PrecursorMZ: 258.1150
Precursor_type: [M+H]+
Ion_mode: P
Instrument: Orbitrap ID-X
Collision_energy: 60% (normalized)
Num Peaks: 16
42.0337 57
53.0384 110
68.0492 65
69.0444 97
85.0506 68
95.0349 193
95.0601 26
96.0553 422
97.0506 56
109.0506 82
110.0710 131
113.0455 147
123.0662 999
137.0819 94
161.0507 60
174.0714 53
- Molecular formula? C13H12FN5
- Any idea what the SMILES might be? CCc1cc(Nc2ccc(F)cc2)n2ncnc2n1
